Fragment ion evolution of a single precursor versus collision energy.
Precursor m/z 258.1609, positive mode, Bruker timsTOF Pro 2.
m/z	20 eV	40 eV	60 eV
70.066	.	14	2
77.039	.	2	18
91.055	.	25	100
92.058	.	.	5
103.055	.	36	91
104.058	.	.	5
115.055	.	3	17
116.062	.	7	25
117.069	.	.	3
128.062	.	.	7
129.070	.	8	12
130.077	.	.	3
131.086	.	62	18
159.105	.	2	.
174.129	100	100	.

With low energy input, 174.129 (C12H16N+) is the prominent product ion; with high energy input, 91.055 (C7H7+) is.
Selected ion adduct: [M+H]+. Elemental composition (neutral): C15H19N3O. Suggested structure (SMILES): C1CC(c2ccccc2)CCN1Cc1nnc(C)o1. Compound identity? 1-[(5-methyl-1,3,4-oxadiazol-2-yl)methyl]-4-phenylpiperidine.
